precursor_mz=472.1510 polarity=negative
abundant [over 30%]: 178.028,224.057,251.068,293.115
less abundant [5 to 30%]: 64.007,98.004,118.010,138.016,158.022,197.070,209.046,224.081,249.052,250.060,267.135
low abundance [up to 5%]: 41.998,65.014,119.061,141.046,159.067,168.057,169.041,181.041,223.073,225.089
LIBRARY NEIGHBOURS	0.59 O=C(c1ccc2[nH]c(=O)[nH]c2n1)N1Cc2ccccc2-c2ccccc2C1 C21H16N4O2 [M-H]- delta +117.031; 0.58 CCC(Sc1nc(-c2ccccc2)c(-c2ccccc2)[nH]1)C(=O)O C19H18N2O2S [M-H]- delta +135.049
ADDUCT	[M-H]-
FORMULA	C22H19F4N7O
PRECURSOR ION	C22H18F4N7O-
FRAGMENTS	267.135 C14H15N6-; 118.010 C7HFN-; 98.004 C7N-
RDBE	15
CLASS	Azoles / Pyrazoles
GROUPS	urea, benzene ring, pyrazole, pyrimidine, trifluoromethyl, aryl fluoride
SMILES	CC(C)n1nc(-c2ccc(NC(=O)Nc3cc(C(F)(F)F)ccc3F)cc2)c2c(N)ncnc21
NAME	AD80
INSTRUMENT	Orbitrap ID-X, MSn scans merged into one pseudo-MS2
COLLISION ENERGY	stepped or merged NCE 15/20/40/60
